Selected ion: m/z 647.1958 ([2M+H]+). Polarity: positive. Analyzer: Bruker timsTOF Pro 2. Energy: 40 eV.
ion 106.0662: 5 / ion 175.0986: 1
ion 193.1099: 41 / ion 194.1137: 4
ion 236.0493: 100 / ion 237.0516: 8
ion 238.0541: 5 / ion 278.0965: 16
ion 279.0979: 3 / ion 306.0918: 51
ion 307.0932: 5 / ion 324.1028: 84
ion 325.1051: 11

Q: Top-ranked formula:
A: C14H17N3O4S
Q: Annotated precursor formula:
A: C28H35N6O8S2+
Q: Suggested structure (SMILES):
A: CCC(Cc1ccc(NS(=O)(=O)c2c[nH]cn2)cc1)C(=O)O
